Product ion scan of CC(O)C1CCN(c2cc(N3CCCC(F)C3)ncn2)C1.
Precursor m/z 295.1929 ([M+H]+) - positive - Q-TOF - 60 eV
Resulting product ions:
135.0677 49
153.0829 17
161.0835 73
175.0990 17
189.1144 100
201.1139 21 C11H13N4+
203.1299 38
209.1208 65 C10H14FN4+
221.1401 32 C11H17N4O+
227.1291 17 C13H15N4+
229.1453 36 C13H17N4+
247.1559 31 C13H19N4O+
